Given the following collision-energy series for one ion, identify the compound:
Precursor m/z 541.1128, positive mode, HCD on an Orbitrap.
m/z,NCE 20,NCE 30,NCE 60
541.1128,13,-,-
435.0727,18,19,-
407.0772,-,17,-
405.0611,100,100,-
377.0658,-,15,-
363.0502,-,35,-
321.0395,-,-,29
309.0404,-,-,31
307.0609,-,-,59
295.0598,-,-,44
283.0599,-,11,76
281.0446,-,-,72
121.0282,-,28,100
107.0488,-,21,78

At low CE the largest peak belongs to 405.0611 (C22H13O8+); by high CE, 121.0282 (C7H5O2+) is largest.
1. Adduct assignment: [M+H-H2O]+
2. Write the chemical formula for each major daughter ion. 435.0727 C23H15O9+; 407.0772 C22H15O8+; 405.0611 C22H13O8+; 377.0658 C21H13O7+; 363.0502 C20H11O7+; 321.0395 C18H9O6+; 309.0404 C17H9O6+; 307.0609 C18H11O5+
3. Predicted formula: C30H22O11
4. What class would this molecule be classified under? 2-arylbenzofuran flavonoids
5. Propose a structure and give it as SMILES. O=C1c2c(O)cc(O)cc2OC12c1c(cc(O)c3c1OC(c1ccc(O)cc1)C(O)C3)OC2(O)c1ccc(O)cc1
